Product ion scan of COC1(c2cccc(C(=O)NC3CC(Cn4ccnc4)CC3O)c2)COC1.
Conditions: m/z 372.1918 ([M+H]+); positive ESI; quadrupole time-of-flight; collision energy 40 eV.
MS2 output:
peak_mz	Height	assignment
372.1925	55	C20H26N3O4+
342.1827	67	C19H24N3O3+
304.1553	85	C17H22NO4+
274.1447	84	C16H20NO3+
191.0711	999	C11H11O3+
178.0870	86	C10H12NO2+
176.0714	45	C10H10NO2+
161.0607	819	C10H9O2+
159.0451	210	C10H7O2+
133.0656	122	C9H9O+
131.0499	46	C9H7O+
97.0656	58	C6H9O+
